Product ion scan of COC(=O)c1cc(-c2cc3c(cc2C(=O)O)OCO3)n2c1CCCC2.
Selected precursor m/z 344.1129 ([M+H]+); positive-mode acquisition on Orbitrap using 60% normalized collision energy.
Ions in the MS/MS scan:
312.0866 100 C17H14NO5+
266.0810 92 C16H12NO3+
268.0967 84 C16H14NO3+
210.0912 47 C14H12NO+
238.0862 39 C15H12NO2+
236.0705 24 C15H10NO2+
208.0756 21 C14H10NO+
267.0889 19 C16H13NO3+
264.0653 14 C16H10NO3+
180.0806 13
174.0185 11
226.0497 9 C13H8NO3+
